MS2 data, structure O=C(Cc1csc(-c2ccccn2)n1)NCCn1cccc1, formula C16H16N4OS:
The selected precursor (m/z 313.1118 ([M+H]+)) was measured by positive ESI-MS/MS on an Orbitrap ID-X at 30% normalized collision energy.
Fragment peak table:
111.0914 4 C6H11N2+
158.0836 9
175.0324 40 C9H7N2S+
191.0633 4
203.0272 29 C10H7N2OS+
246.0696 30 C12H12N3OS+
261.1134 7
295.1013 100 C16H15N4S+
313.1089 11
